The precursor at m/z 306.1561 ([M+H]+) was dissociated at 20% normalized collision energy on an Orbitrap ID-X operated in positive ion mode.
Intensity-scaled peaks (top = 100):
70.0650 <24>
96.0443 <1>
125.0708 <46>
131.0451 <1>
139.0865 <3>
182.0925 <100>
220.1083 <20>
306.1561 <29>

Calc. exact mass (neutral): 305.1488. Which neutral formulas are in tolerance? C14H19N5O3 (+0.1 ppm), C10H23F3N3O2P (+2.7 ppm), C9H22F3N5OS (-2.9 ppm), C11H20FN5O4 (-3.6 ppm), C9H19F4N5O2 (+4.4 ppm); 10 CHNOPSFCl formulas within 5 ppm. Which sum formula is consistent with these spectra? C14H19N5O3. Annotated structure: Cc1cc(C)nc(OC2CCN(C(=O)N3CCNC3=O)C2)n1.
